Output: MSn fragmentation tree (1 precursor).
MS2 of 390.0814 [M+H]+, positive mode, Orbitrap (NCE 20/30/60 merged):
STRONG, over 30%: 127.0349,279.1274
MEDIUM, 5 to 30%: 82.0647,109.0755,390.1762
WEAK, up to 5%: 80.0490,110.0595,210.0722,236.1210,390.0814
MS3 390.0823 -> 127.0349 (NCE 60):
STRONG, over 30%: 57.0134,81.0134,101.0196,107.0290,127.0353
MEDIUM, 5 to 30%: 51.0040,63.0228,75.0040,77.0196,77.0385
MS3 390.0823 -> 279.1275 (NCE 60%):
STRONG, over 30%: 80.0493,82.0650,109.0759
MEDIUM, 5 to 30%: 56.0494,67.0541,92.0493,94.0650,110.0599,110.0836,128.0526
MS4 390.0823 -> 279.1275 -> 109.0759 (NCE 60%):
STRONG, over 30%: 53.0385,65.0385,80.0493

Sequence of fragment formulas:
C19H15ClF2N3O2+ -(C12H10ClN3O2)-> C7H5F2+
formula: C19H14ClF2N3O2
smiles: O=C1CC(c2nc(-c3ccccc3Cl)no2)CN1Cc1ccc(F)cc1F
